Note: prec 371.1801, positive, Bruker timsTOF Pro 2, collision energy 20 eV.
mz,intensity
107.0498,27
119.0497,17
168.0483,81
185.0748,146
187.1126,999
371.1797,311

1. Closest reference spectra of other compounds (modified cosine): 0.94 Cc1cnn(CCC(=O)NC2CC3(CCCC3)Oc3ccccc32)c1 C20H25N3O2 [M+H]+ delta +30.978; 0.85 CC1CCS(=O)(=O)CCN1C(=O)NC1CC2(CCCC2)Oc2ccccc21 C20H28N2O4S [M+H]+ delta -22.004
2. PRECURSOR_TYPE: [M+H]+
3. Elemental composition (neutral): C21H26N2O2S
4. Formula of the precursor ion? C21H27N2O2S+
5. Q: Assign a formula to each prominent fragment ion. 187.1126 C13H15O+, 185.0748 C8H13N2OS+, 168.0483 C8H10NOS+
6. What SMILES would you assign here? Cc1nc(CCCC(=O)NC2CC3(CCCC3)Oc3ccccc32)cs1
